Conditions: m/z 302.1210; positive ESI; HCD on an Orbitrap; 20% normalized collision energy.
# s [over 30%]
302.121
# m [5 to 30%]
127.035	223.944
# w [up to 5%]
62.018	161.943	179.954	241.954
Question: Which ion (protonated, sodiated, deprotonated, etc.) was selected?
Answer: [M+H]+
Question: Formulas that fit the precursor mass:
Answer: C8H21FN5O2PS (-0.1 ppm), C15H13F2N5 (-0.6 ppm), C12H22F3NS2 (-2.8 ppm); 18 CHNOPSFCl formulas within 5 ppm
Question: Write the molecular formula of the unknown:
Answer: C15H13F2N5
Question: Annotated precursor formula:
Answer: C15H14F2N5+
Question: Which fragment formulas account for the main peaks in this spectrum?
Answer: 127.035 C7H5F2+
Question: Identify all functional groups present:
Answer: benzene ring, imidazole, pyrimidine, aryl fluoride
Question: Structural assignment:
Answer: Fc1cccc(F)c1CNc1ncnc2c1ncn2C1CC1
